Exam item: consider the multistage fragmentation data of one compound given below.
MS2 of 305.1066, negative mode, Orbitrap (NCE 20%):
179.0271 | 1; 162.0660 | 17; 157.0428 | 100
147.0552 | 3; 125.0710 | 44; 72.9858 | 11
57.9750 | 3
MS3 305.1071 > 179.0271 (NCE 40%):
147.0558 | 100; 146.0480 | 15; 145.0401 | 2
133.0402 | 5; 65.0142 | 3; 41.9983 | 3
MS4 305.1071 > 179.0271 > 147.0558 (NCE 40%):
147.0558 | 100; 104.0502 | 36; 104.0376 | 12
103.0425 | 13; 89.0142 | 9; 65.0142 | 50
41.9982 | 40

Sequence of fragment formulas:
C14H17N4O2S- -(C6H10N2O)-> C8H7N2OS- -(S)-> C8H7N2O-
How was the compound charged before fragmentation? [M-H]-
So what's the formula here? C14H18N4O2S
What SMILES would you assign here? Cc1cc(C)n(NC(=S)NC(=O)CC(C)C)c(=O)c1C#N
